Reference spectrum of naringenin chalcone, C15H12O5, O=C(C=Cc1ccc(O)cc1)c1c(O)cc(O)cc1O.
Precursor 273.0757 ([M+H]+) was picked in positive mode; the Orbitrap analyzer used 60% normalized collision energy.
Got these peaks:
(67.0175, 0.08),(69.0331, 0.06),(91.0539, 0.24) "C7H7+",(95.0488, 0.05) "C6H7O+",(119.0489, 0.35) "C8H7O+",(147.0439, 0.18) "C9H7O2+",(153.0180, 1.00) "C7H5O4+"
